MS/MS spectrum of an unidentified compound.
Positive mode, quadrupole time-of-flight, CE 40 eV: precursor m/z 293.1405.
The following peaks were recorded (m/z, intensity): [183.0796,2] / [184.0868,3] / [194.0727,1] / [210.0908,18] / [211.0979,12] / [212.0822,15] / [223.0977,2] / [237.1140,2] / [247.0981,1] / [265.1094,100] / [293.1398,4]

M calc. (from [M+H]+): 293.1405 - 1.0073 = 292.1332 Da
25 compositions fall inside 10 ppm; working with C17H16N4O (+2.8 ppm; RDBE 12).
Peak-by-peak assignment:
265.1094 C15H13N4O+, loss of ethylene (C2H4)
211.0979 C12H11N4+, loss of C5H6O
Interpreted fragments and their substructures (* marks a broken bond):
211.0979 *Nc1ccc(-c2cn3cccnc3n2)cc1
Identified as N-(4-{imidazo[1,2-a]pyrimidin-2-yl}phenyl)cyclobutanecarboxamide (C17H16N4O); SMILES: O=C(Nc1ccc(-c2cn3cccnc3n2)cc1)C1CCC1
